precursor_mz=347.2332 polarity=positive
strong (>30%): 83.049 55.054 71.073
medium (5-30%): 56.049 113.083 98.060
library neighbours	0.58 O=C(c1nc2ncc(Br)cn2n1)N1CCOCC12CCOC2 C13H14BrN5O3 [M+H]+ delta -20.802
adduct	[M+H]+
neutral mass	346.2256
formula	C20H30N2O3
smiles	CCN1CCN(C(=O)COc2cccc(C(C)C)c2)CC12CCOC2
instrument	Orbitrap ID-X
collision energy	NCE 60%
